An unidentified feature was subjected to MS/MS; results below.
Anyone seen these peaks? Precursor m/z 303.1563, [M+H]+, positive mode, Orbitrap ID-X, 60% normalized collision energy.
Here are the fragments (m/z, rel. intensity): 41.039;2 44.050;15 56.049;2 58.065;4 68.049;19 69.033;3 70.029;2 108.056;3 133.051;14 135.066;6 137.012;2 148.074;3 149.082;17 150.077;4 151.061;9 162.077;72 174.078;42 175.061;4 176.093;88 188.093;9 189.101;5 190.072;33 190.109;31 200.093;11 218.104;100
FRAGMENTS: 218.104 C10H12N5O+; 190.072 C8H8N5O+; 176.093 C8H10N5+; 174.078 C8H8N5+; 162.077 C7H8N5+
FORMULA: C14H18N6O2
SMILES: n1cnc(N2CCOC(C(=O)NC3CC3)C2)c2cnn(C)c12
NAME: N-cyclopropyl-4-{1-methyl-1H-pyrazolo[3,4-d]pyrimidin-4-yl}morpholine-2-carboxamide
